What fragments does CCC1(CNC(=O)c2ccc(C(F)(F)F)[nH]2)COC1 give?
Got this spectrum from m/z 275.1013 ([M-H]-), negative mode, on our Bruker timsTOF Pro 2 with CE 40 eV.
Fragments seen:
'134.022' '100' = C5H3F3N-
'245.091' '46' = C11H12F3N2O-
'133.014' '13' = C5H2F3N-
'161.009' '9' = C6H2F3NO-
'94.010' '8' = C5HFN-
'205.078' '7' = C11H10FN2O-
'159.017' '7' = C6H2F3N2-
